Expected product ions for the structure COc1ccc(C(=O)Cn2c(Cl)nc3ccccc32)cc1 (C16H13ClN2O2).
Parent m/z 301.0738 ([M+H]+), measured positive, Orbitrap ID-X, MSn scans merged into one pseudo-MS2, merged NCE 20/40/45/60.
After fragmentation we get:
(51.0229,0.065) (52.0307,0.051) (65.0385,0.047) [C5H5+] (77.0385,0.094) [C6H5+] (78.0463,0.464) [C6H6+] (91.0541,0.153) [C7H7+] (95.0490,0.101) [C6H7O+] (105.0445,0.031) (106.0412,0.037) (121.0646,1.000) [C8H9O+] (149.0594,0.034) [C9H9O2+] (237.1023,0.039) [C15H13N2O+] (250.0737,0.039) [C15H10N2O2+] (265.0972,0.063) [C16H13N2O2+] (301.0737,0.857) [C16H14ClN2O2+]
